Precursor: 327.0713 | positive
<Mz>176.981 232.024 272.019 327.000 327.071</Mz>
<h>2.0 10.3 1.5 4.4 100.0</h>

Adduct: [M+H]+
Formula: C18H15ClN2S
Smiles: ClC1CSc2nc(-c3ccccc3)c(-c3ccccc3)n2C1
Instrument: Orbitrap ID-X
Collision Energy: NCE 20
